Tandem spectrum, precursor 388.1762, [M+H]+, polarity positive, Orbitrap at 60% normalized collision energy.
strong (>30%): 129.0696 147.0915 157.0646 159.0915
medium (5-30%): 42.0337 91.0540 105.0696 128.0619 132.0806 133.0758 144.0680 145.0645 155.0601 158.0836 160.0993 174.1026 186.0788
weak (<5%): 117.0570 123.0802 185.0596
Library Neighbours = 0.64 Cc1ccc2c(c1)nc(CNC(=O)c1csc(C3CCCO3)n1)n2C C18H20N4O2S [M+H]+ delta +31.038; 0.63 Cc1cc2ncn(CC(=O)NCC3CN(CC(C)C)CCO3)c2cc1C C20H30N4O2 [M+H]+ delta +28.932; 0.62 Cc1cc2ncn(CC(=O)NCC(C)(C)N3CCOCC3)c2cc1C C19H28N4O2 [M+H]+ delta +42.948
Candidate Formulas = C14H31ClN3O5P (-0.2 ppm), C13H27ClFN5O5 (+1.2 ppm), C22H21N5O2 (-1.6 ppm), C19H30FNO2S2 (-3.3 ppm), C20H20F3N5 (+4.8 ppm); 42 CHNOPSFCl formulas within 5 ppm
Formula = C22H21N5O2
Groups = amide, benzene ring
Smiles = Cc1ccc(-n2nnnc2CNC(=O)COc2ccc3ccccc3c2)cc1C
